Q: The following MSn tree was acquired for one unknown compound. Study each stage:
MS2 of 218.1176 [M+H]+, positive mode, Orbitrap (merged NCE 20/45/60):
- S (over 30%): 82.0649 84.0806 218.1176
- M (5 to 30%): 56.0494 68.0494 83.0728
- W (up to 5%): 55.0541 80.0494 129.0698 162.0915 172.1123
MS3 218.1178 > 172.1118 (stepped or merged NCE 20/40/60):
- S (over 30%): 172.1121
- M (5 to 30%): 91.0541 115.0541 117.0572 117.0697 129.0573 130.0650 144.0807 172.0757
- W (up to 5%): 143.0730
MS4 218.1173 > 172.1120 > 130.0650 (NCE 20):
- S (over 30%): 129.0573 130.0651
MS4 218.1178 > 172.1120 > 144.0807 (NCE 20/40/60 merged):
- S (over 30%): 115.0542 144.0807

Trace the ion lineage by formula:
C13H16NO2+ -(CH2O2)-> C12H14N+ -(C3H6)-> C9H8N+
C13H16NO2+ -(CH2O2)-> C12H14N+ -(C2H4)-> C10H10N+
{"formula": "C13H15NO2", "class": "Organoheterocyclic compounds > Indolizidines", "smiles": "C1(=O)C=C2C=CC3CC2(O1)C1CCCCN31", "main_family": "Phyllanthaceae"}
